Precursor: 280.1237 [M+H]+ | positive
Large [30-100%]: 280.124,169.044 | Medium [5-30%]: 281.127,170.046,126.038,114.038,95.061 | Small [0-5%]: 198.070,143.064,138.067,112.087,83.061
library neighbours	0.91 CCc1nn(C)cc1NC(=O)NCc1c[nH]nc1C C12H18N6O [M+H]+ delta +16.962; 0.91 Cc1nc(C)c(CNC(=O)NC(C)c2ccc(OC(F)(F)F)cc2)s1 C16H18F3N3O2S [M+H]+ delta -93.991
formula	C12H17N5OS
fragments	169.044 C7H9N2OS+, 138.067 C6H8N3O+, 126.038 C6H8NS+, 114.038 C5H8NS+, 95.061 C5H7N2+
smiles	Cc1nc(C)c(CNC(=O)NCc2cnn(C)c2)s1
instrument	Bruker timsTOF Pro 2
collision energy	20 eV
